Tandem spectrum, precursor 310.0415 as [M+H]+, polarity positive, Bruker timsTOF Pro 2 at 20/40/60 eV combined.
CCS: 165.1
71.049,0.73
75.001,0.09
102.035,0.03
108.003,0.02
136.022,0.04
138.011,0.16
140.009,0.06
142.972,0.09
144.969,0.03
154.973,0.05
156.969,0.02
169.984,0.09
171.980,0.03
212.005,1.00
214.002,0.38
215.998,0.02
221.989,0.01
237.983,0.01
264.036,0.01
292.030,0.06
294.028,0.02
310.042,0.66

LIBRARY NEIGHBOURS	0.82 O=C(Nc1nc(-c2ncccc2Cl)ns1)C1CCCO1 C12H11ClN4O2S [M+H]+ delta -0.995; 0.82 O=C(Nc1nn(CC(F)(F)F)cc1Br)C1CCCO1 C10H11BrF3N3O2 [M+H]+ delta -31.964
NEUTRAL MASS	309.0339
CANDIDATE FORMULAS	C13H12ClN3O2S (+1.1 ppm), C10H12FNO7S (+7.7 ppm), C9H18Cl2FNO3S (-8.5 ppm); 71 CHNOPSFCl formulas within 10 ppm
FORMULA	C13H12ClN3O2S
FRAGMENTS	292.030 C13H11ClN3OS+; 212.005 C8H7ClN3S+; 138.011 C5H4N3S+; 71.049 C4H7O+
RDBE	9
GROUPS	amide, benzene ring, aryl chloride
SMILES	O=C(Nc1nsc(-c2ccccc2Cl)n1)C1CCCO1
NAME	(2R)-N-[5-(2-chlorophenyl)-1,2,4-thiadiazol-3-yl]oxolane-2-carboxamide
